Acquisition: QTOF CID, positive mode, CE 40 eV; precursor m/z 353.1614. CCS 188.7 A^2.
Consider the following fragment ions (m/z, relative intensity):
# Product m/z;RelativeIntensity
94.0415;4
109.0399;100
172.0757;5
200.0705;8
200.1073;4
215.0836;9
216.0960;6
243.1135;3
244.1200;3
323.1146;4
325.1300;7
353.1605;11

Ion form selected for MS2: [M+H]+. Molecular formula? C19H20N4O3. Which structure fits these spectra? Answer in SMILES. C(C)Oc1ccc(Oc2cc(CNC(=O)c3cnn(C)c3)ccn2)cc1.
